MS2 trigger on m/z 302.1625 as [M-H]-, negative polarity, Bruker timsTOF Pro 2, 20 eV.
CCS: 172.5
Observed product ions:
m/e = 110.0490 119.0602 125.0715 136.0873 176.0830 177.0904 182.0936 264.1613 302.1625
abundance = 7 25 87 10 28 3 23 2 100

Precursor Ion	C15H20N5O2-
Fragments	176.0830 C9H10N3O-; 125.0715 C6H9N2O-; 119.0602 C7H7N2-
Formula	C15H21N5O2
Rdbe	8
Groups	amide; pyrrolidine; imidazole; pyrazole
Smiles	C(=O)(COc1c(C)nn(C)c1C)N1CCCC1c1ncc[nH]1
Name	1-[2-(1H-imidazol-2-yl)pyrrolidin-1-yl]-2-[(1,3,5-trimethyl-1H-pyrazol-4-yl)oxy]ethan-1-one
